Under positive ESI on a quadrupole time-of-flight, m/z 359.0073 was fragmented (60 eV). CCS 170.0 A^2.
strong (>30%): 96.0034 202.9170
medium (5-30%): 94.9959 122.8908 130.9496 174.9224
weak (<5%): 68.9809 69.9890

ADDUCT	[M+H]+
FORMULA	C13H15BrN2O3S
SMILES	Cc1csc(C(=O)NC2CC(=O)N(C(C)C)C2=O)c1Br
NAME	3-bromo-N-[2,5-dioxo-1-(propan-2-yl)pyrrolidin-3-yl]-4-methylthiophene-2-carboxamide
